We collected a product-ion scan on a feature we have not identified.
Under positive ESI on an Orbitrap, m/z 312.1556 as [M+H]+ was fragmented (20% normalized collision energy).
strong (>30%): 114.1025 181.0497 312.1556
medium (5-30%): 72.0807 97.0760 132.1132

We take [M+H]+, so the intact neutral weighs 312.1556 - 1.0073 = 311.1483 Da.
Neutral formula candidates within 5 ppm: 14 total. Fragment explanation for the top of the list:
C14H21N3O5 +0.7 ppm, 100%
C12H23F2N3O2S +1.3 ppm, 100%
C9H22ClN7O3 +3.4 ppm, 100%
C15H17N7O -3.6 ppm, 52%
Candidate C14H21N3O5 preferred (+0.7 ppm, RDBE 6); candidates such as C9H22ClN7O3 achieve the same coverage only with more heteroatom kinds.
Assigned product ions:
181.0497 C9H9O4+, loss of C5H13N3O
132.1132 C5H14N3O+, loss of C9H8O4
114.1025 C5H12N3+, loss of C9H10O5
97.0760 C5H9N2+, loss of C9H13NO5
Structural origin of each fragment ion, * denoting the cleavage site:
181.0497 *C(=O)c1cc(OC)c(O)c(OC)c1
132.1132 *OCCCCN=C(N)N
114.1025 *CCCCN=C(N)N
Predicted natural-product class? Shikimates and Phenylpropanoids / Phenolic acids (C6-C1) / Simple phenolic acids
What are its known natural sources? Leonurus sibiricus
The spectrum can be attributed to Leonurine, C14H21N3O5, COc1cc(C(=O)OCCCCN=C(N)N)cc(OC)c1O.
Exact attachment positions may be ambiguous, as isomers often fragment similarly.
